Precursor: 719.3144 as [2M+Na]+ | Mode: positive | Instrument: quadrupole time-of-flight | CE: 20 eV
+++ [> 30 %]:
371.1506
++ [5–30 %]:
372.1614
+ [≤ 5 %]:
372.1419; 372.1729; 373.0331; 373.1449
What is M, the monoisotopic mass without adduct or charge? 348.1620. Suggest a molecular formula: C17H24N4O2S.
